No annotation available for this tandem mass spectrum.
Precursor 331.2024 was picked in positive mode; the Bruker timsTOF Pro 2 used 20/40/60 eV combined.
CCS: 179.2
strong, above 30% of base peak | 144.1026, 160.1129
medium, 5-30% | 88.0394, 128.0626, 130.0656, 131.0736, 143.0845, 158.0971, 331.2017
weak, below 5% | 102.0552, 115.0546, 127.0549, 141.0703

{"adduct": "[M+H]+", "formula": "C19H26N2O3", "smiles": "COC(=O)NC(CC(C)C)C(=O)N1Cc2ccccc2C2(CC2)C1"}
